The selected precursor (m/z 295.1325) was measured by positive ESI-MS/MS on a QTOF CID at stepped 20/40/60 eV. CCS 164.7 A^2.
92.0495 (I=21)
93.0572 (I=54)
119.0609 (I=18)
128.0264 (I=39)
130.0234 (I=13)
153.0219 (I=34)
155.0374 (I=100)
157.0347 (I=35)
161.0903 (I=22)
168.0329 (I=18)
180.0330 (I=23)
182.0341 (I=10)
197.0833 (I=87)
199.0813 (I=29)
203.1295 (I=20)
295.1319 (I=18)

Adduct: [M+H]+
Candidate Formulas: C9H16F2N6O3 (+0.1 ppm), C14H19ClN4O (+1.6 ppm), C13H24Cl2N2O (-4.6 ppm); 35 CHNOPSFCl formulas within 10 ppm
Formula: C14H19ClN4O
Precursor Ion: C14H20ClN4O+
Fragments: 197.0833 C10H14ClN2+, 155.0374 C7H8ClN2+, 128.0264 C6H7ClN+
Smiles: CCc1nc(CNc2cccc(Cl)c2NC(C)C)no1
